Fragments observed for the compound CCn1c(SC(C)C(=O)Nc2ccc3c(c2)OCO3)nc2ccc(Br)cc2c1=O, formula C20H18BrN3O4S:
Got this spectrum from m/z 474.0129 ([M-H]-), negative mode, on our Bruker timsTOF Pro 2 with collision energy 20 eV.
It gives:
266.9764,"794"
282.9544,"1000" C10H8BrN2OS-
386.0135,"777"
CCS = 211.0
